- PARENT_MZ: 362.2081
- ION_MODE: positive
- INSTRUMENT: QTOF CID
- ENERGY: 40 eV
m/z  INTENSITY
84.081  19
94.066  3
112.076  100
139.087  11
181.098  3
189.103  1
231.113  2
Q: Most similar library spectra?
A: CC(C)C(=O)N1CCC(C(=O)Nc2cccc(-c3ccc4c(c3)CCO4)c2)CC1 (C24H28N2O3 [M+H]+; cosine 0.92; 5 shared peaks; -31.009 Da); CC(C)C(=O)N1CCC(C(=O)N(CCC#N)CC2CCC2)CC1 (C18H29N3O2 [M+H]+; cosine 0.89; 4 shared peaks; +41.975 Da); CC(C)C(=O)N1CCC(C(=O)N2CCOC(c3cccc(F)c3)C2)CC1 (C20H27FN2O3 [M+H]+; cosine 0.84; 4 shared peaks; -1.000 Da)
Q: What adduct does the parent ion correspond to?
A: [M+H]+
Q: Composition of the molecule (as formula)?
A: C19H27N3O4
Q: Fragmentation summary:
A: 139.087 C7H11N2O+; 112.076 C6H10NO+; 84.081 C5H10N+
Q: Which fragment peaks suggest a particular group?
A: 84.081 = tetrahydropyridinium (piperidine type)
Q: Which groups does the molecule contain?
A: amide, methoxy, benzene ring, piperidine
Q: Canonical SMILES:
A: COc1ccc(NC(=O)C2CCN(C(=O)C(C)C)CC2)cc1NC(C)=O
